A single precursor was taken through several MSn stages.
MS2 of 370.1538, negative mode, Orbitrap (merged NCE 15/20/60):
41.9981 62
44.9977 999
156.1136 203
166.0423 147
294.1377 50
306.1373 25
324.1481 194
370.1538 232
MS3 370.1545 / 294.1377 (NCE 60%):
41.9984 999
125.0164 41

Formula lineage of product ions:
C17H25ClN3O4-, minus C2H4O3 gives C15H21ClN3O-
Q: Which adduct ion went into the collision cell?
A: [M+HCOO]-
Q: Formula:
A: C16H24ClN3O2
Q: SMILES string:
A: NC1CCCC1CNC(=O)NCC(CO)c1ccc(Cl)cc1
